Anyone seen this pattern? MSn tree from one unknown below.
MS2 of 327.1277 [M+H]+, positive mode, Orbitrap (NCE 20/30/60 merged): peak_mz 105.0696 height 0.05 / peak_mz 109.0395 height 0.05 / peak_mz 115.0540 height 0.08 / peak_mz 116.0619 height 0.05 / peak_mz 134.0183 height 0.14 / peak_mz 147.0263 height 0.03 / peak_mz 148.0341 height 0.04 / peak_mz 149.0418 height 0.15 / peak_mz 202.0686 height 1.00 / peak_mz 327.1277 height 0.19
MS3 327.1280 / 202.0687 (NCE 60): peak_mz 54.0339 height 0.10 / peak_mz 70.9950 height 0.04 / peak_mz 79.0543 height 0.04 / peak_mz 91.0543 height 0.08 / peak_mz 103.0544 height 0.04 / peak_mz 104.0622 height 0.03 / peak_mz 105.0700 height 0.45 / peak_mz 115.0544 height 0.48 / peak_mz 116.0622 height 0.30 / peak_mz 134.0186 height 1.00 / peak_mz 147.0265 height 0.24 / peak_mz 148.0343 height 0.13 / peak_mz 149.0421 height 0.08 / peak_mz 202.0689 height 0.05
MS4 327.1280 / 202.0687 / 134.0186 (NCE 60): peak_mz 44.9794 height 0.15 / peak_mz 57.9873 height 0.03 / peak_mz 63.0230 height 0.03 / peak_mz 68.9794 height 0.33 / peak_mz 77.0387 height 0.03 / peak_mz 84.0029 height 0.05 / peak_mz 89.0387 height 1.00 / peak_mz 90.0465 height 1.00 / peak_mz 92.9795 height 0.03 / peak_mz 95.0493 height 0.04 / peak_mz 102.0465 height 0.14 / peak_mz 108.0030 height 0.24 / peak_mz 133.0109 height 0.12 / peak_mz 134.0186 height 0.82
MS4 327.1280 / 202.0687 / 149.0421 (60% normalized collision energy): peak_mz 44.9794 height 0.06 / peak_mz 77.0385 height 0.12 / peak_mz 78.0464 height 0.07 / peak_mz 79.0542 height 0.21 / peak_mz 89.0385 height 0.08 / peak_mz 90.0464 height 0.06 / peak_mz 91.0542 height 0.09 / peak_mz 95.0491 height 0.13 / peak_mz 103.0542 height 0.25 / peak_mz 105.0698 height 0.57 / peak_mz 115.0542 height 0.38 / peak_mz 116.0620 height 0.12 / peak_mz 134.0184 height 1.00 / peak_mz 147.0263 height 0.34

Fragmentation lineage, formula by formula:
C17H19N4OS+, minus C5H7N3O gives C12H12NS+, minus C3H3N gives C9H9S+
Question: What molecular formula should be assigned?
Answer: C17H18N4OS
Question: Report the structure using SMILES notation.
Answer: c1(C(=O)NCCc2nc(-c3ccccc3)c(C)s2)ccnn1C
